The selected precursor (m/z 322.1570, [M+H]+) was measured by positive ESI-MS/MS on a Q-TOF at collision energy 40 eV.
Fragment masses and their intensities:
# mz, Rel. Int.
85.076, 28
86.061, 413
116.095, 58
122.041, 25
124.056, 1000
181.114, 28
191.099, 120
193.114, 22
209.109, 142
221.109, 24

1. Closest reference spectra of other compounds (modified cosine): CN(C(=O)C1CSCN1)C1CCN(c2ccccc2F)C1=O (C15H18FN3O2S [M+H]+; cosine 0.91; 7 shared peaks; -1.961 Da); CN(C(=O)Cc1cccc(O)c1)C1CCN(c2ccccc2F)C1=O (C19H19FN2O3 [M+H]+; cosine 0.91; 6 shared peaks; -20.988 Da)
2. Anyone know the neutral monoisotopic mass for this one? 321.1489
3. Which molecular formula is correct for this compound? C16H20FN3O3
4. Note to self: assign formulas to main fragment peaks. 209.109 C11H14FN2O+; 124.056 C7H7FN+; 86.061 C4H8NO+
5. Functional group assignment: amide; lactam; secondary amine; benzene ring; morpholine; aryl fluoride
6. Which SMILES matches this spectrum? CN(C(=O)C1CNCCO1)C1CCN(c2ccccc2F)C1=O
